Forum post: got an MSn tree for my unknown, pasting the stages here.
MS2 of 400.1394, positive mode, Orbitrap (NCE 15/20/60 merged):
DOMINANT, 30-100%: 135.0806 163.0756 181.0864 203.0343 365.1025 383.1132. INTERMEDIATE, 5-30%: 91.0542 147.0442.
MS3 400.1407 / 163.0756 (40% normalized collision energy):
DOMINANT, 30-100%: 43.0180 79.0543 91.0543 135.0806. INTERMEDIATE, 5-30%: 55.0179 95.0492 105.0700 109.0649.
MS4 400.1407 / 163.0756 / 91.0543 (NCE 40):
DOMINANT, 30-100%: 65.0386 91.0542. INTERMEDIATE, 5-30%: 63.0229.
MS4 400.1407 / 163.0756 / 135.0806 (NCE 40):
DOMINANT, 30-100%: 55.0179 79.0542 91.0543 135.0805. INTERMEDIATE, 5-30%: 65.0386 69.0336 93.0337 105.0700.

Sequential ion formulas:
C21H22NO7+, minus C11H11NO5 gives C10H11O2+, minus C3H4O2 gives C7H7+
C21H22NO7+, minus C11H11NO5 gives C10H11O2+, minus CO gives C9H11O+
Adduct	[M+NH4]+
Formula	C21H18O7
Name	2',3'-Epoxyindicolactone
Smiles	C1=C(C)C(=O)OC1CC1(C)OC1COc1c2occc2cc2ccc(=O)oc12
